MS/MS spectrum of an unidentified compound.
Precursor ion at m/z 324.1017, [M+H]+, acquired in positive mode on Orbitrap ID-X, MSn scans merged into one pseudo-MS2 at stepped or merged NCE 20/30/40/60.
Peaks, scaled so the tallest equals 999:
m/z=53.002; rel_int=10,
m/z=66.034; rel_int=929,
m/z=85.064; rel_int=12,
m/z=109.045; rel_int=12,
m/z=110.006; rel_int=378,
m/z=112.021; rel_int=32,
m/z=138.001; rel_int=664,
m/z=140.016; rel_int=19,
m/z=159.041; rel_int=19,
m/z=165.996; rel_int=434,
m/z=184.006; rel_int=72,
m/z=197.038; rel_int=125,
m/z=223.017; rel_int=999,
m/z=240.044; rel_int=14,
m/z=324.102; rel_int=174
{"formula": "C14H17N3O4S", "smiles": "Cn1c(=O)c2cc(C(=O)NCC3CCCO3)sc2n(C)c1=O"}
